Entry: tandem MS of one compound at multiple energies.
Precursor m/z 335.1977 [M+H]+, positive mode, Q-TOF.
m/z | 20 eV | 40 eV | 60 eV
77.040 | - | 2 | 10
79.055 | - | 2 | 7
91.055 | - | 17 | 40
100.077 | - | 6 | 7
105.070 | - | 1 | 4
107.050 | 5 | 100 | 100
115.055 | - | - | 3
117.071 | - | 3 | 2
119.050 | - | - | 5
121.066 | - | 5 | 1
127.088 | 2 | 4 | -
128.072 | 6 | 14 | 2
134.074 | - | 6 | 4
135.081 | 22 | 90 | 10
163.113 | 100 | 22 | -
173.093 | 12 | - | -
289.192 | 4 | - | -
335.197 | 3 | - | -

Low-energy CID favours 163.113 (C11H15O+), whereas high-energy CID favours 107.050 (C7H7O+).
Q: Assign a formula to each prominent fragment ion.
173.093 C7H13N2O3+; 163.113 C11H15O+; 135.081 C9H11O+; 128.072 C6H10NO2+; 107.050 C7H7O+; 91.055 C7H7+; 77.040 C6H5+
Which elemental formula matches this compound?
C18H26N2O4
Give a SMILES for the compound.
c1ccc(OCC)c(C(CC)NC(=O)CN2CCCC2C(=O)O)c1
Name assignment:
1-({[1-(2-ethoxyphenyl)propyl]carbamoyl}methyl)pyrrolidine-2-carboxylic acid
